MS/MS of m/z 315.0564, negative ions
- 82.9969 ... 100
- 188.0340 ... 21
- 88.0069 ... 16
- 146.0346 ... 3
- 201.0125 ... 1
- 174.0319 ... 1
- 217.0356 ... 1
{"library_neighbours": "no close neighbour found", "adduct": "[M-H]-", "neutral_mass": "316.0630", "formula": "C14H12N4O3S", "precursor_ion": "C14H11N4O3S-", "groups": "amide, pyridine, thiophene, pyrimidine", "smiles": "N(C(=O)c1cccs1)c1cnc2c(c1)c(=O)n(C)c(=O)n2C", "instrument": "Bruker timsTOF Pro 2", "collision_energy": "60 eV", "ccs": "172.0"}
